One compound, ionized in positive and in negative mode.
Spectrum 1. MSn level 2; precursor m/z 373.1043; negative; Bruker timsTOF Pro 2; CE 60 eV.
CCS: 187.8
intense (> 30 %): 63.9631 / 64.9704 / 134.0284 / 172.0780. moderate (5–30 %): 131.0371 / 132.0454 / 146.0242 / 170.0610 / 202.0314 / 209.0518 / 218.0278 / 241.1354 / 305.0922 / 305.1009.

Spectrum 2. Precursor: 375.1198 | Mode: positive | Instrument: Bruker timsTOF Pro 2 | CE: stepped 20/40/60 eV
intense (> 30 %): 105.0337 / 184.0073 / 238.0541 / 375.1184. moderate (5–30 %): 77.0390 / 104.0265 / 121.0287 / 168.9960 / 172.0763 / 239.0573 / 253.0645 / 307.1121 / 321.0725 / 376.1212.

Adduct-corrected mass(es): 374.1116 from 373.1043 as [M-H]-; 374.1125 from 375.1198 as [M+H]+.
Q: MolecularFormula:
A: C16H20F2N2O4S
Q: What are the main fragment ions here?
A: from the [M-H]- precursor, 218.0278 C11H8NO2S-; 170.0610 C11H8NO-; 134.0284 C4H8NO2S-; 64.9704 HO2S-; 63.9631 O2S-
Q: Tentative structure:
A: O=C(c1cccc(S(=O)(=O)NCC2CC2)c1)N1CCC(OC(F)F)C1
